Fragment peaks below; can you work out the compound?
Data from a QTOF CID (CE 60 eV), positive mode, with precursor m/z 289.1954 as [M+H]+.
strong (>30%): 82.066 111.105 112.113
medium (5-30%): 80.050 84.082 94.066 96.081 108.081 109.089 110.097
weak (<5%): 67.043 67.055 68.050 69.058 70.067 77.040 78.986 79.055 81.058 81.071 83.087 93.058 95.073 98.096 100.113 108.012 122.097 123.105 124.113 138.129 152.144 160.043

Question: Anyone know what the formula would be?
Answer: C14H28N2O2S
Question: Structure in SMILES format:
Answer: CC1CCCCN1CCC1CCN(S(C)(=O)=O)CC1
